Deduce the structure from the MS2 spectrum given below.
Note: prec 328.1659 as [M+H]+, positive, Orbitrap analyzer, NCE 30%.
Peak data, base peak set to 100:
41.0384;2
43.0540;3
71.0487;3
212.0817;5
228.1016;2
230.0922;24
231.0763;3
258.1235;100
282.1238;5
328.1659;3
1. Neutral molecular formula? C18H21N3O3
2. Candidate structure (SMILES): CCOC(=O)c1c(C)nc(-c2ccccc2)nc1NC(=O)C(C)C
